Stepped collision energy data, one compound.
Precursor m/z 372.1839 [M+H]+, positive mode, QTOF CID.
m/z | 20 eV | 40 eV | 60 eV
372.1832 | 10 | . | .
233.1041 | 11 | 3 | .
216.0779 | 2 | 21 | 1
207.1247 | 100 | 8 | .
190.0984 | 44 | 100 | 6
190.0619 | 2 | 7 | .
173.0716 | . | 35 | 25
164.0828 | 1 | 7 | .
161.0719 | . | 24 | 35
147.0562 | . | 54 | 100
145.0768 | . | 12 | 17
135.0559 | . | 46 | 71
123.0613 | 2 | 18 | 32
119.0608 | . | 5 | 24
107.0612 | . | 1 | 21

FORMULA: C19H22FN5O2
SMILES: Cc1ccc(CNC(=O)N2CCN(c3ncccc3C(N)=O)CC2)cc1F
